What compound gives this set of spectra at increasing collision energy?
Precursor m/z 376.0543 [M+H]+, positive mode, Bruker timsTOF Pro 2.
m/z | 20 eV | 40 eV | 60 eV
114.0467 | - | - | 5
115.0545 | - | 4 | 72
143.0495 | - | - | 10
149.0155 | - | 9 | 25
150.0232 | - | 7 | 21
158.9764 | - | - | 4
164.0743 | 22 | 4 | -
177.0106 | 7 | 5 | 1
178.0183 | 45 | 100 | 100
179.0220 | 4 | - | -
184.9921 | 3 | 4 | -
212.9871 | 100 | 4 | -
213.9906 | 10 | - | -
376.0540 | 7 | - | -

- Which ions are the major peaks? 212.9871 C10H7Cl2O+, 164.0743 C6H14NO2S+, 149.0155 C9H6Cl+, 115.0545 C9H7+
- what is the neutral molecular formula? C16H19Cl2NO3S
- What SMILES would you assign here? c1c(C2CC2C(=O)N(C)C2CCS(=O)(=O)CC2)ccc(Cl)c1Cl
